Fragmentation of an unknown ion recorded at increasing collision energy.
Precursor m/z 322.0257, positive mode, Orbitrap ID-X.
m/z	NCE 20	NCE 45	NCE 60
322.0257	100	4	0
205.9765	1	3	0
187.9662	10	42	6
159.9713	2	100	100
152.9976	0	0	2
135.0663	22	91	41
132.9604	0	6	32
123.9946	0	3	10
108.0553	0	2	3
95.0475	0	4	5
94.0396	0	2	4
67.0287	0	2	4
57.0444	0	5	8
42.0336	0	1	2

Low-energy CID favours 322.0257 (C13H10Cl2N5O+), whereas high-energy CID favours 159.9713 (C6H4Cl2N+).
ADDUCT: [M+H]+
FORMULA: C13H9Cl2N5O
SMILES: Cc1nnc2ccc(C(=O)Nc3cccc(Cl)c3Cl)nn12
